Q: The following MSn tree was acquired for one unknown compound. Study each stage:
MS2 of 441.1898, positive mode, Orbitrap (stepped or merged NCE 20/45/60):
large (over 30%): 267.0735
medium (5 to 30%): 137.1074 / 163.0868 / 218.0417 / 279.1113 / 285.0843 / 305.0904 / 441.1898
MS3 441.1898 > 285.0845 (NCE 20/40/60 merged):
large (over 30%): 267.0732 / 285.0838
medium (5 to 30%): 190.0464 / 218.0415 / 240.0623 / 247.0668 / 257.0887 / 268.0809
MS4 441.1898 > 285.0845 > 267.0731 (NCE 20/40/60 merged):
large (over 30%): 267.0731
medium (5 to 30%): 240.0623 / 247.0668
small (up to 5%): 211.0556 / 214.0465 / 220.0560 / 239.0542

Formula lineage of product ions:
C24H24F3N4O+ -(C8H13FN2)-> C16H11F2N2O+ -(H2O)-> C16H9F2N2+
- Adduct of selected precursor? [M+H]+
- Molecular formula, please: C24H23F3N4O
- Best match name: Nav1.1 activator 1
- Resolved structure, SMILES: CC(C)c1ccc(NC(=O)c2c(-c3cc(F)ccc3F)ccnc2N2CCC(F)C2)cn1
